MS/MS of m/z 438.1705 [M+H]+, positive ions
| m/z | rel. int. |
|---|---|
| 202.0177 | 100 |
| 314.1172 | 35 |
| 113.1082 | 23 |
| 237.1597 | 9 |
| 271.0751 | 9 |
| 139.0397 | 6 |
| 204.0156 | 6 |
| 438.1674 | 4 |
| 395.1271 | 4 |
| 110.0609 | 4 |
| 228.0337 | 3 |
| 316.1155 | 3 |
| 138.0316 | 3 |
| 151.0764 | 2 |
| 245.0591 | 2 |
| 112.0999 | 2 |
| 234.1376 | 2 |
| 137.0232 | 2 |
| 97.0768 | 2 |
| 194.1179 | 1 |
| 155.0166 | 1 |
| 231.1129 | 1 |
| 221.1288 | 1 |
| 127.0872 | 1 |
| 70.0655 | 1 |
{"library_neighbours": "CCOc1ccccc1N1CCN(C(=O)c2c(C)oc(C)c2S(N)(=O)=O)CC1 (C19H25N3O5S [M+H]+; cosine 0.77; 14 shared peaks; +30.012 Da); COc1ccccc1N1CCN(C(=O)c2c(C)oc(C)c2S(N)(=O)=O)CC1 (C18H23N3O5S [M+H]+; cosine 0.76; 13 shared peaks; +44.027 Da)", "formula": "C20H27N3O6S", "fragments": "314.1172 C13H20N3O4S+, 202.0177 C7H8NO4S+, 113.1082 C6H13N2+", "smiles": "COc1cccc(OCCN2CCN(C(=O)c3c(C)oc(C)c3S(N)(=O)=O)CC2)c1", "instrument": "Bruker timsTOF Pro 2", "collision_energy": "40 eV", "ccs": "198.0"}
